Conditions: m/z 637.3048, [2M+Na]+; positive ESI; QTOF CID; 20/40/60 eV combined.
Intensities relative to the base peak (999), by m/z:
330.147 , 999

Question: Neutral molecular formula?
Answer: C20H21NO2
Question: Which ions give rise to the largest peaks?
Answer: 330.147 C20H21NNaO2+
